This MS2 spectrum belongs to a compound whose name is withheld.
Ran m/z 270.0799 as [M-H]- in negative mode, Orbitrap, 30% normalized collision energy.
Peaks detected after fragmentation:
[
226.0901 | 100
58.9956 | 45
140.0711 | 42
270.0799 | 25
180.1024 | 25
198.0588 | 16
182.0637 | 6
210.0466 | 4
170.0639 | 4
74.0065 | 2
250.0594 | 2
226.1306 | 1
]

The [M-H]- assignment implies a neutral mass of 270.0799 + 1.0073 = 271.0872 Da.
Mass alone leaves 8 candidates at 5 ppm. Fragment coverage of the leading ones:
C7H18ClN5O2S +0.7 ppm, 56%
C12H17NO4S -2.4 ppm, 97%
C10H11F2N5O2 -3.3 ppm, 64%
C12H17NO4S accounts for m/z 58.9956 as C2H3S-, something the runner-up C10H11F2N5O2 cannot do.
In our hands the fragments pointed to C12H17NO4S: -2.4 ppm, RDBE 5.
Formulas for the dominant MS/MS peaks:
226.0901 C11H16NO2S-, loss of carbon dioxide (CO2)
198.0588 C9H12NO2S-, loss of C3H4O2
182.0637 C9H12NOS-, loss of C3H4O3
180.1024 C10H14NO2-, loss of C2H2O2S
170.0639 C8H12NOS-, loss of C4H4O3
140.0711 C7H10NO2-, loss of C5H6O2S
58.9956 C2H3S-, loss of C10H13NO4
Annotation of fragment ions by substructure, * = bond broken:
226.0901 *C1CC(NC(=O)C2CC3CCC2O3)CS1
198.0588 *SCC(*)NC(=O)C1CC2CCC1O2
180.1024 *CC(C*)NC(=O)C1CC2CCC1O2
140.0711 *NC(=O)C1CC2CCC1O2
Verdict: O=C(O)C1CC(NC(=O)C2CC3CCC2O3)CS1 (formula C12H17NO4S).
